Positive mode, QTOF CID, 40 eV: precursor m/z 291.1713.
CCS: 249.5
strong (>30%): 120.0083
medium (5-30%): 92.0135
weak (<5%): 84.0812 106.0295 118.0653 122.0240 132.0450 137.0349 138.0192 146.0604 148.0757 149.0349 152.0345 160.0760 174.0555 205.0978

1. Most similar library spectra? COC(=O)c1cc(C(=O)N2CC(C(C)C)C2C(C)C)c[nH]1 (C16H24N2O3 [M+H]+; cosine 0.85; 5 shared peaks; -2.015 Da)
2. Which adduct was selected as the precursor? [M+H]+
3. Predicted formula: C16H22N2O3
4. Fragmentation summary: 120.0083 C6H2NO2+; 92.0135 C5H2NO+; 84.0812 C5H10N+
5. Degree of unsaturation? 7
6. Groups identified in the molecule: ester; amide; methoxy
7. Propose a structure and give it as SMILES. COC(=O)c1ccc(C(=O)N(CCC2CC2)CC2CC2)[nH]1
